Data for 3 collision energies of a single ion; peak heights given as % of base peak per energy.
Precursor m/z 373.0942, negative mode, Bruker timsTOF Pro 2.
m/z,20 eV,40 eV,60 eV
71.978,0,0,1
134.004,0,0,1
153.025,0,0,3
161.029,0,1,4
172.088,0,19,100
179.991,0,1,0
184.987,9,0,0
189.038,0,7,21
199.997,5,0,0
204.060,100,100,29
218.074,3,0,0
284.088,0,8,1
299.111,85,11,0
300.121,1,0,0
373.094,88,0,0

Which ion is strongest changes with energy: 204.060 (C10H10N3S-) at the low end, 172.088 (C10H10N3-) at the high end.
Adduct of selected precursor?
[M-H]-
Product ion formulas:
204.060 C10H10N3S-, 172.088 C10H10N3-
Formula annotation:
C18H16F2N4OS
Q: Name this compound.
N-(3,4-difluorophenyl)-2-{[4-methyl-5-(3-methylphenyl)-4H-1,2,4-triazol-3-yl]sulfanyl}acetamide
Structure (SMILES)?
Fc1cc(NC(=O)CSc2nnc(-c3cccc(C)c3)n2C)ccc1F
